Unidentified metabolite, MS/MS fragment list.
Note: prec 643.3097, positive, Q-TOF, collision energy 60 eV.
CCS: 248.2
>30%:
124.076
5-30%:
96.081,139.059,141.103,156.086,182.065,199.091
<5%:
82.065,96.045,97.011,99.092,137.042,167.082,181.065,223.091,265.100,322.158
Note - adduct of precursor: [2M+H]+
Candidate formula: C16H23N3O2S
Give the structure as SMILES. CC(CNC(=O)NC1CC(=O)N(C2CC2)C1)Cc1cccs1
